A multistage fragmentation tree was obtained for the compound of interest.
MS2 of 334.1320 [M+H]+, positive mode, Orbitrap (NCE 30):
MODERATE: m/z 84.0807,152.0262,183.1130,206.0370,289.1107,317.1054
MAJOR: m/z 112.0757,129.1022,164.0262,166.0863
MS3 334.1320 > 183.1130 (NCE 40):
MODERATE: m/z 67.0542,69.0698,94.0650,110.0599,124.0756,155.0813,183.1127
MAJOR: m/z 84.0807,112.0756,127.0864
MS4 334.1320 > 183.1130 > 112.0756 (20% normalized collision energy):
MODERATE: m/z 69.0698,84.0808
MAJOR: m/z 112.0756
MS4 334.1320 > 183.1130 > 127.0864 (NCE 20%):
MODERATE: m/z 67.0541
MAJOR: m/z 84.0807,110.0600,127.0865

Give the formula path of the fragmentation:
C17H21ClN3O2+ -(C8H6ClN)-> C9H15N2O2+ -(C3H5NO)-> C6H10NO+
C17H21ClN3O2+ -(C8H6ClN)-> C9H15N2O2+ -(C3H4O)-> C6H11N2O+
Which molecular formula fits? C17H20ClN3O2
Annotation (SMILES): NC(=O)C1CCCN(C(=O)CCn2ccc3cc(Cl)ccc32)C1
